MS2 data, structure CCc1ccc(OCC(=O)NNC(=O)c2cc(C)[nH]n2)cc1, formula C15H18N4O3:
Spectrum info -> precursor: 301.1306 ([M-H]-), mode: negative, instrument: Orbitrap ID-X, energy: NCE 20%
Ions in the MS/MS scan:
301.1298 = 999
123.0558 = 324
179.0567 = 214
81.0452 = 213
121.0653 = 138
139.0619 = 89
